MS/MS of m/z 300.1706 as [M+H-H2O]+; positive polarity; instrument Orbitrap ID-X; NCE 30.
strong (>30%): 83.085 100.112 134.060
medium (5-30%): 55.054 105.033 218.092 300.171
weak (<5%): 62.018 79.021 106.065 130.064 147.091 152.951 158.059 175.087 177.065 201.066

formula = C17H23N3O3
smiles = c1ccccc1-c1onc(C)c1NC(=O)NC(C)(C)C(C)(C)O
